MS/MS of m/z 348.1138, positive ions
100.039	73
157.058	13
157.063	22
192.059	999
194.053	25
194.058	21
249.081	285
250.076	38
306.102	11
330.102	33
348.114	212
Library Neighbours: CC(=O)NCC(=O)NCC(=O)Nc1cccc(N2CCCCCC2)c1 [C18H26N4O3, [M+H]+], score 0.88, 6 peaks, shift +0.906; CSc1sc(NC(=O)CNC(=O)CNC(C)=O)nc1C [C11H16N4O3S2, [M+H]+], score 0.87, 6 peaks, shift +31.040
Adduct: [M+H]+
Candidate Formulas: C15H17N5O3S (+3.8 ppm), C18H13F4N3 (+5.7 ppm), C19H19ClFNO2 (-6.7 ppm), C8H20ClFN7O3P (+7.9 ppm), C14H16F3N3O4 (-8.0 ppm); 80 CHNOPSFCl formulas within 10 ppm
Formula: C15H17N5O3S
Smiles: CC(=O)NCC(=O)NCC(=O)Nc1nnc(Cc2ccccc2)s1
Instrument: Bruker timsTOF Pro 2
Collision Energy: 20 eV
Ccs: 180.5
